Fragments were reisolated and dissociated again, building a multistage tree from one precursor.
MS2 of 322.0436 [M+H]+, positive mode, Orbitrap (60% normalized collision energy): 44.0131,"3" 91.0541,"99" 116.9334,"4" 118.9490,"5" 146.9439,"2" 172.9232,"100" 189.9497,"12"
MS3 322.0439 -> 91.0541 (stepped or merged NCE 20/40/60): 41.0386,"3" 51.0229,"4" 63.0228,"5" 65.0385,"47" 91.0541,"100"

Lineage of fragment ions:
C15H17BrNO2+ -(C8H10BrNO2)-> C7H7+
1. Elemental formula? C15H16BrNO2
2. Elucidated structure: CC(CCc1ccccc1)NC(=O)c1ccc(Br)o1
3. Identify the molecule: 5-bromo-N-(4-phenylbutan-2-yl)furan-2-carboxamide
